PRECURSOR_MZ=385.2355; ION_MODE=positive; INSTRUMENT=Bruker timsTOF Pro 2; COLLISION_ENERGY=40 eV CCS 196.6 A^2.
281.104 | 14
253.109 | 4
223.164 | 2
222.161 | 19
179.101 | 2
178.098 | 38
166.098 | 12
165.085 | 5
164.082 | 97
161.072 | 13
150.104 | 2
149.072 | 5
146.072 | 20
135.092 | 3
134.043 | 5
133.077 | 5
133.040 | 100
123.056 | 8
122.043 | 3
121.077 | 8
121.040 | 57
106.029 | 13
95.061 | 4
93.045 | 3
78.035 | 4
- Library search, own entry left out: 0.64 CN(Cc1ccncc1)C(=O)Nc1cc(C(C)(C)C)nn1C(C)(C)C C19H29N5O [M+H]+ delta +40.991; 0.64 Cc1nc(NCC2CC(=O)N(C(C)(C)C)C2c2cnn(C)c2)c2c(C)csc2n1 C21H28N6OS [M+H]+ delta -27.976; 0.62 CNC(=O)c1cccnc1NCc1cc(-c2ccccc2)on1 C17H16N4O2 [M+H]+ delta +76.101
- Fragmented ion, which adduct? [M+H]+
- Formula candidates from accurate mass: C17H29FN6O3 (-0.8 ppm), C20H28N6O2 (+2.2 ppm), C17H38ClN2O3P (-6.9 ppm), C25H28N4 (-8.3 ppm); 51 CHNOPSFCl formulas within 10 ppm
- What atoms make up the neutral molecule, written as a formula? C20H28N6O2
- MS2 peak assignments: 178.098 C9H12N3O+, 164.082 C8H10N3O+, 146.072 C8H8N3+, 133.040 C7H5N2O+, 121.040 C6H5N2O+
- Detected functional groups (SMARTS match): amide; lactam; pyridine; pyrazole
- Please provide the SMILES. CNC(=O)c1cccnc1NCC1CC(=O)N(C(C)(C)C)C1c1cnn(C)c1
